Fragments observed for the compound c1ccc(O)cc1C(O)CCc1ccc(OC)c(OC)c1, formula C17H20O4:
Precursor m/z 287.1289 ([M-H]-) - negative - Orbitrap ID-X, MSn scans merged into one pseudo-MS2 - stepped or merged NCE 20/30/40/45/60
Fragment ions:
mass	92.027	93.035	107.050	121.029	134.037	135.045	272.104	287.128
INTENSITY	103	403	104	999	154	640	380	756
ion	C6H4O-	C6H5O-	C7H7O-	C7H5O2-	C8H6O2-	C8H7O2-	C16H16O4-	C17H19O4-
